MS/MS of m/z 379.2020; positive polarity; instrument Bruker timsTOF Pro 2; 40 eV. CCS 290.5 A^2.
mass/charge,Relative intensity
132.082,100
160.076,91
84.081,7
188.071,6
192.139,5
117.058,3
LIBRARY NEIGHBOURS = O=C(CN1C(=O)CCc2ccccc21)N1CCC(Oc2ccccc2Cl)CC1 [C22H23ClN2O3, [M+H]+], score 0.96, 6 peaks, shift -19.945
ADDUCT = [M+H]+
FORMULA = C23H26N2O3
FRAGMENTS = 192.139 C12H18NO+, 188.071 C11H10NO2+, 160.076 C10H10NO+, 132.082 C9H10N+, 84.081 C5H10N+
SMILES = Cc1ccc(OC2CCN(C(=O)CN3C(=O)CCc4ccccc43)CC2)cc1
